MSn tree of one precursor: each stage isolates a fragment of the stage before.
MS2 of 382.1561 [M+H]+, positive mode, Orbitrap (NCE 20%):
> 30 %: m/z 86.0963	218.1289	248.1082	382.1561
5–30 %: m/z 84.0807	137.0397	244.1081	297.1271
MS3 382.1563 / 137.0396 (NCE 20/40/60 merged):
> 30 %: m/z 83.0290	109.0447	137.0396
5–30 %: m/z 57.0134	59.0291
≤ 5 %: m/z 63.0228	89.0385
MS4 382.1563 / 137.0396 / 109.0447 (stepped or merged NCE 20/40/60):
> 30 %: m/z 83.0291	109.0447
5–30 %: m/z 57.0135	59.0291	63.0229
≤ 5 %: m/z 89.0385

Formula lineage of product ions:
C21H21FN3O3+, minus C13H15N3O2 gives C8H6FO+, minus CO gives C7H6F+
{"formula": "C21H20FN3O3", "smiles": "O=C(C1Cc2cc(F)ccc2O1)N1CCC(n2c(=O)[nH]c3ccccc32)CC1"}
